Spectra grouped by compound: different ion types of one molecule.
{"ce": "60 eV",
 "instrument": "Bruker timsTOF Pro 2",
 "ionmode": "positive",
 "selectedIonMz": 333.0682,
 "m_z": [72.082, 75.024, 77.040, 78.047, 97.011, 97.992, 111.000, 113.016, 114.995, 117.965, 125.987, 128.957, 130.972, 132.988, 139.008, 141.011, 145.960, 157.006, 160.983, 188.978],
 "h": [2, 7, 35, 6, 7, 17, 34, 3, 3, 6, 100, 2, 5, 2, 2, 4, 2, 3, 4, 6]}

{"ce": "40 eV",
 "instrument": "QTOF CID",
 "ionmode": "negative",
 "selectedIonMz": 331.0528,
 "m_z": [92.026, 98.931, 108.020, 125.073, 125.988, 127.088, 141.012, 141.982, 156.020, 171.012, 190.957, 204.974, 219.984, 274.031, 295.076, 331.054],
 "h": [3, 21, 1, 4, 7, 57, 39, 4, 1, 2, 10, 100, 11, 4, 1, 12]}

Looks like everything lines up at 332.0609 from 333.0682 as [M+H]+; 332.0601 from 331.0528 as [M-H]- neutral.
Q: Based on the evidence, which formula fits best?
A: C13H17ClN2O4S
Q: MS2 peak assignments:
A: from the [M-H]- precursor, 219.984 C7H7ClNO3S-; 204.974 C7H6ClO3S-; 190.957 C6H4ClO3S-; 141.012 C7H6ClO-; 127.088 C6H11N2O-
Q: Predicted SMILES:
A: COc1ccc(Cl)c(S(=O)(=O)NC2C(=O)NCC2(C)C)c1
